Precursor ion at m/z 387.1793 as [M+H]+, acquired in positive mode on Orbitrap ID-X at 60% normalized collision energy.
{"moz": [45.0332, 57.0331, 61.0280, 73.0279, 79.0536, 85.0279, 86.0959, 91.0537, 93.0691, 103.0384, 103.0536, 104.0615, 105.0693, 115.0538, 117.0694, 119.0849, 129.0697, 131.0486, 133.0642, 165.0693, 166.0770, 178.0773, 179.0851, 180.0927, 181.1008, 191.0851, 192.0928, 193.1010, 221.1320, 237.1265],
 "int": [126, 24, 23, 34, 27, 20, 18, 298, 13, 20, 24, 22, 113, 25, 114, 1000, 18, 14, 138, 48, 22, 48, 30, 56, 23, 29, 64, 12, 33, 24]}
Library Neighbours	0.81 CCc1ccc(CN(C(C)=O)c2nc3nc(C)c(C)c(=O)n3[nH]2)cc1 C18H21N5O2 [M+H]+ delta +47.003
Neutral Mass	386.1729
Candidate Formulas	C16H35O4PS2 (+1.5 ppm), C10H27ClN10O2S (-1.9 ppm), C22H26O6 (-2.4 ppm), C18H27F5OS (+4.5 ppm), C18H22N6O4 (+4.6 ppm); 49 CHNOPSFCl formulas within 5 ppm
Formula	C22H26O6
Fragments	133.0642 C9H9O+; 119.0849 C9H11+; 91.0537 C7H7+
Diagnostic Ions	91.0537 = benzyl/tropylium
Groups	alcohol; benzene ring
Smiles	CCc1ccc(Cc2ccc3c(c2)C2(OC3)OC(CO)C(O)C(O)C2O)cc1
Name	Tofogliflozin
